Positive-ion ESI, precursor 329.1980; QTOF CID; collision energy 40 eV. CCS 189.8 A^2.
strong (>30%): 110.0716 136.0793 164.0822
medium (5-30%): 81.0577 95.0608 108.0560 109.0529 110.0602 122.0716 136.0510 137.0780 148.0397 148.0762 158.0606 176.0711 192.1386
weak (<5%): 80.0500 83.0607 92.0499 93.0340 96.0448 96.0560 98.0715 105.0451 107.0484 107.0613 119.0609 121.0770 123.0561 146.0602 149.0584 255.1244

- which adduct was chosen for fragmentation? [M+H]+
- exact_mass_neutral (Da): 328.1899
- Fragmentation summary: 192.1386 C12H18NO+; 164.0822 C8H10N3O+; 110.0716 C5H8N3+
- Which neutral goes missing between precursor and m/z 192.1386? C6H7N3O
- Molecular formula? C18H24N4O2
- What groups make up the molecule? lactam; aniline nitrogen; benzene ring; pyrazole
- Putative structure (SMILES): CC(C)COc1cccc(NC2CCN(c3cnn(C)c3)C2=O)c1
